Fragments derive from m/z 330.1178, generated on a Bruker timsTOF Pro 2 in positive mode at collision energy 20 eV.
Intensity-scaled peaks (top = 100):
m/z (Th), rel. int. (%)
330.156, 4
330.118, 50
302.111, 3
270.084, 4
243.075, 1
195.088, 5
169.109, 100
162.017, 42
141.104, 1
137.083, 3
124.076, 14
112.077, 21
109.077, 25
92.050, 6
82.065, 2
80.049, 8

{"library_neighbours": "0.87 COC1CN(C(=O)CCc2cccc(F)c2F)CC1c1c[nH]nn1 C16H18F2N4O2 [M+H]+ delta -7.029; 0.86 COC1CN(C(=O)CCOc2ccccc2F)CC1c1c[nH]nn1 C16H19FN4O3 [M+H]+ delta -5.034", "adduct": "[M+H]+", "formula": "C13H14F3N5O2", "smiles": "COC1CN(C(=O)c2c[nH]c(C(F)(F)F)c2)CC1c1c[nH]nn1"}
